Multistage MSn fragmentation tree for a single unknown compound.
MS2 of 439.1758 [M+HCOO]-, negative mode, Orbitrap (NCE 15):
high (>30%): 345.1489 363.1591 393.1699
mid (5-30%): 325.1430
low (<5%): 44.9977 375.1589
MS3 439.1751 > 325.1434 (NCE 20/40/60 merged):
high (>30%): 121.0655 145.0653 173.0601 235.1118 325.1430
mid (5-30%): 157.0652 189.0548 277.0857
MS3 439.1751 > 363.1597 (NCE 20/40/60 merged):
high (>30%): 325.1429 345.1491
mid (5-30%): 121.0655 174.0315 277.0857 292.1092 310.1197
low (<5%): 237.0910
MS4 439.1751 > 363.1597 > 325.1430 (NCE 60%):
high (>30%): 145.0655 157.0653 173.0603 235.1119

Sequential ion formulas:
C22H28FO8- -(C2H7FO4)-> C20H21O4-
C22H28FO8- -(C2H4O3)-> C20H24FO5- -(FH3O)-> C20H21O4-
formula: C21H27FO6
name: triamcinolone
smiles: CC12C=CC(=O)C=C1CCC1C3CC(O)C(O)(C(=O)CO)C3(C)CC(O)C12F
